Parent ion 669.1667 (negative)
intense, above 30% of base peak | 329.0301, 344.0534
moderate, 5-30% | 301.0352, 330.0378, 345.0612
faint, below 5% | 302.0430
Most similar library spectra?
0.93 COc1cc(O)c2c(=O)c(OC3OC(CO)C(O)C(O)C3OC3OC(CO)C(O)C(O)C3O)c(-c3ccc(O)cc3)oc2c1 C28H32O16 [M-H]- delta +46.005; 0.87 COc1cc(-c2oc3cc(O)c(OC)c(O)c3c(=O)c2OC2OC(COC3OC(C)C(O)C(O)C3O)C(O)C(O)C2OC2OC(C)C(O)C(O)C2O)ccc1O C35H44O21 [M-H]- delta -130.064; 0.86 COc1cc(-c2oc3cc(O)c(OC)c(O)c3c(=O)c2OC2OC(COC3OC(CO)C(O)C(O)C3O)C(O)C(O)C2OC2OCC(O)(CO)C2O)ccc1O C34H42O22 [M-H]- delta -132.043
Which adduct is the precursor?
[M-H]-
Elemental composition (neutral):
C29H34O18
For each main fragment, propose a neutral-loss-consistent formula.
345.0612 C17H13O8-, 344.0534 C17H12O8-, 330.0378 C16H10O8-, 329.0301 C16H9O8-, 301.0352 C15H9O7-
Precursor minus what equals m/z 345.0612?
C12H20O10
Classify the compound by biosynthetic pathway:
Shikimates and Phenylpropanoids / Flavonoids
Can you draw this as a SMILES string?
COc1cc(-c2oc3c(OC)c(O)cc(O)c3c(=O)c2OC2OC(CO)C(O)C(O)C2OC2OC(CO)C(O)C(O)C2O)ccc1O
Chemical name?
Limocitrin 3-O-sophoroside
Taxa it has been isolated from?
Paeonia tenuifolia
Instrument:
Orbitrap ID-X
CE:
NCE 45
